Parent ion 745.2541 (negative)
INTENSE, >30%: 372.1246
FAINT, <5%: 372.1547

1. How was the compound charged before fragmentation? [2M-H]-
2. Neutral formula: C16H19N7O2S
3. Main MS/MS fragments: 372.1246 C16H18N7O2S-
4. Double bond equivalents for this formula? 11
5. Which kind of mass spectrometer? Bruker timsTOF Pro 2
6. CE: 20 eV
7. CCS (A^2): 270.2
